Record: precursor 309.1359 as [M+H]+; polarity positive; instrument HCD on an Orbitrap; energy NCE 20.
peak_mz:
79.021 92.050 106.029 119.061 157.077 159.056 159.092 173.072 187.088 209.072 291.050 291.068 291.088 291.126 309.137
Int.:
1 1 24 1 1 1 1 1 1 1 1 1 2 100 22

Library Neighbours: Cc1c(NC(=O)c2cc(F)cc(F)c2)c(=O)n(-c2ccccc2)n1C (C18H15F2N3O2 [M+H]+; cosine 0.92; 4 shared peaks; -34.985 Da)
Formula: C17H16N4O2
Class: Pyrazoles
Groups: amide, benzene ring, pyridine, pyrazole
Name: nifenazone
Smiles: Cc1c(NC(=O)c2cccnc2)c(=O)n(-c2ccccc2)n1C
